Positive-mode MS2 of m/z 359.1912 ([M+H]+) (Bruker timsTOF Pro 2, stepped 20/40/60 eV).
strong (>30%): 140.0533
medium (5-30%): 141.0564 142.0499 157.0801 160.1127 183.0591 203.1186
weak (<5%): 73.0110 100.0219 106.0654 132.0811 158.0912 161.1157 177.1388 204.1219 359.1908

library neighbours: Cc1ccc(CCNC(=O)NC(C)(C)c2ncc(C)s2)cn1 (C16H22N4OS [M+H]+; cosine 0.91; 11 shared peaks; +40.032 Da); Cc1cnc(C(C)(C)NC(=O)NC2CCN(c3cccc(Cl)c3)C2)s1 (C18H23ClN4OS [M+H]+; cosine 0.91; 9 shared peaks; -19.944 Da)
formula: C19H26N4OS
precursor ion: C19H27N4OS+
smiles: c1ccc(N2CCC(NC(=O)NC(C)(C)c3nc(C)cs3)CC2)cc1
